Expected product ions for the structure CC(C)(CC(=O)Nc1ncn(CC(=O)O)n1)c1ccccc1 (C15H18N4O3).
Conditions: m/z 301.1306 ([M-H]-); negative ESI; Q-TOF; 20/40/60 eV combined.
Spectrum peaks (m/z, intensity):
97.0522	100
176.1075	72
201.1031	55
301.1298	14
68.0259	9
257.1402	5
159.0807	5
CCS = 174.5
